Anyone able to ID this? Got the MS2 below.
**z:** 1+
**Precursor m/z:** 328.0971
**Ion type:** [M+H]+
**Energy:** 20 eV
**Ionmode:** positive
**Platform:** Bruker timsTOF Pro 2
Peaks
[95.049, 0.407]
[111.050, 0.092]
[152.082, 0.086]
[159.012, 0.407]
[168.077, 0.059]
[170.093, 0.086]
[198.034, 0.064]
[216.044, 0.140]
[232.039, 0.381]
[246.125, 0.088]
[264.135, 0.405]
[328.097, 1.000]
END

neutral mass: 327.0889
precursor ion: C13H18N3O5S+
fragments: 232.039 C7H10N3O4S+; 159.012 C6H7O3S+; 95.049 C6H7O+
formula: C13H17N3O5S
rdbe: 7
groups: sulfonamide; morpholine; furan
smiles: Cc1cc(S(=O)(=O)N2CCOC(c3nnc(C)o3)C2)c(C)o1
